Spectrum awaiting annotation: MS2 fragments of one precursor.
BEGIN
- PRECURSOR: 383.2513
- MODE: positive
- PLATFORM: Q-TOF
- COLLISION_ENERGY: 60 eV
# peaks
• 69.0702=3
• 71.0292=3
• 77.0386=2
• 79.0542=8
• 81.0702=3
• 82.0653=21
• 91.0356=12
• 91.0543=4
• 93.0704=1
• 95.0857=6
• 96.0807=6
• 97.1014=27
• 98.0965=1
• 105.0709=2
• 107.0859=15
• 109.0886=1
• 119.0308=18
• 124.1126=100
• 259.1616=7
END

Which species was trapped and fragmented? [M+H]+. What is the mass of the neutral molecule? 382.2432. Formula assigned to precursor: C21H33F2N2O2+. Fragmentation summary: 124.1126 C8H14N+, 97.1014 C7H13+, 82.0653 C5H8N+. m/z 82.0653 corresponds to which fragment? C5H8N+. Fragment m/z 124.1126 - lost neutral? C13H19F2NO2. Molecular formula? C21H32F2N2O2. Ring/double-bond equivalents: 6. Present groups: amide; piperidine. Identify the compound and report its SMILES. CC(C(=O)N1CCCCC12CC(NC(=O)C1(C(F)F)CC1)C2)C1CCCC1.
